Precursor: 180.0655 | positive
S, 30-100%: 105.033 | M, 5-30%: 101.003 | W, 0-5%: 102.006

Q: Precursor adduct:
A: [M+H]+
Q: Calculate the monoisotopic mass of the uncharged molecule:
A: 179.0582
Q: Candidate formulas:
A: C9H9NO3 (-0.1 ppm), C7H11F2NS (+1.1 ppm), C4H10ClN5O (+4.7 ppm)
Q: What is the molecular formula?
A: C9H9NO3
Q: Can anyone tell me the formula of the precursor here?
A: C9H10NO3+
Q: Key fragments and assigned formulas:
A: 105.033 C7H5O+; 101.003 C7HO+
Q: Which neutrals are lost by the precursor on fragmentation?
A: C2H5NO2 (glycine) to 105.033
Q: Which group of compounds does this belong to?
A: Benzenoids > Benzene and substituted derivatives > Benzoic acids and derivatives
Q: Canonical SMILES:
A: c1ccccc1C(=O)NCC(=O)O
Q: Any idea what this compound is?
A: Hippuric acid
Q: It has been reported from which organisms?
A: Homo sapiens
Q: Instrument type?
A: Orbitrap ID-X
Q: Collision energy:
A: NCE 15
